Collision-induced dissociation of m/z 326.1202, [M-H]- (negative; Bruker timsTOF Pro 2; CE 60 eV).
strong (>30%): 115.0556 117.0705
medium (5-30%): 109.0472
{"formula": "C19H18FNO3", "fragments": "117.0705 C9H9-; 115.0556 C9H7-; 109.0472 C7H6F-", "name": "rac-(3R,4R)-1-(3-fluoro-2-methylbenzoyl)-4-phenylpyrrolidine-3-carboxylic acid", "smiles": "Cc1c(F)cccc1C(=O)N1CC(C(=O)O)C(c2ccccc2)C1"}
